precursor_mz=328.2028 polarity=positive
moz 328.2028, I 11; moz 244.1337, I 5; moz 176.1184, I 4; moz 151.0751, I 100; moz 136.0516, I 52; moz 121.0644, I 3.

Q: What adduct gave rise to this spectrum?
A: [M+H]+
Q: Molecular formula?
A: C19H25N3O2
Q: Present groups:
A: methoxy; tertiary amine; benzene ring; pyridine; piperazine
Q: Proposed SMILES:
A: c1(CN2CCN(Cc3cccc(OC)c3OC)CC2)cccnc1
Q: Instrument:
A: Orbitrap ID-X
Q: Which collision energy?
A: NCE 30%
